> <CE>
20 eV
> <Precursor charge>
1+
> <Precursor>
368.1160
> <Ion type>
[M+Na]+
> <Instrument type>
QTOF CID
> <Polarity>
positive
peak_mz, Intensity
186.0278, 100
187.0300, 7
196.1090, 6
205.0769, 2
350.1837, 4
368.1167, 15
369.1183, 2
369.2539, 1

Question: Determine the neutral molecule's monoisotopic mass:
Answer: 345.1259
Question: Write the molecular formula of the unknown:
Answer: C16H19N5O2S
Question: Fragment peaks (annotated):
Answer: 186.0278 C7H5N3NaO2+
Question: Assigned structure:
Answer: NC(=O)c1cccc(NC(=O)N2CCN(Cc3ccsc3)CC2)n1
